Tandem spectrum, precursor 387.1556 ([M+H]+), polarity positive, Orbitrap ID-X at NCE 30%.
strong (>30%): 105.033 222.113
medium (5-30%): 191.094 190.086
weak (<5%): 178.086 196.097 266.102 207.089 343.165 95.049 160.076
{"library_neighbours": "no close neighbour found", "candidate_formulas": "C12H24ClFN6O5 (+0.6 ppm), C20H22N2O6 (+1.4 ppm), C18H24F2N2O3S (+2.0 ppm); 56 CHNOPSFCl formulas within 5 ppm", "formula": "C20H22N2O6", "fragments": "222.113 C12H16NO3+, 191.094 C11H13NO2+, 190.086 C11H12NO2+, 105.033 C7H5O+", "smiles": "O=C1OC(CNC(=O)c2ccccc2)CN1c1cc(OC)c(OC)c(OC)c1"}
